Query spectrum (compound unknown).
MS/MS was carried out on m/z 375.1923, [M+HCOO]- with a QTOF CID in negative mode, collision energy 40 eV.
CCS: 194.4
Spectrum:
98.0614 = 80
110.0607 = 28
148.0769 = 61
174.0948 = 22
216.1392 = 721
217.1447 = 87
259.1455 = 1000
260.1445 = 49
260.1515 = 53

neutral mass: 330.1943
precursor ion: C20H27N2O5-
fragments: 259.1455 C15H19N2O2-, 216.1392 C14H18NO-, 148.0769 C9H10NO-, 98.0614 C5H8NO-
formula: C19H26N2O3
rdbe: 8
smiles: Cc1cc(C)cc(C(=O)N2CCCC(C(=O)NC3CC(O)C3)C2)c1
